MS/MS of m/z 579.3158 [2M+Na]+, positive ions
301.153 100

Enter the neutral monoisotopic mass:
278.1630
Identify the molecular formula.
C15H22N2O3
Give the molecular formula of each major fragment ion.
301.153 C15H22N2NaO3+
MS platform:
Bruker timsTOF Pro 2
Energy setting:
40 eV
Collision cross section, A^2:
239.6
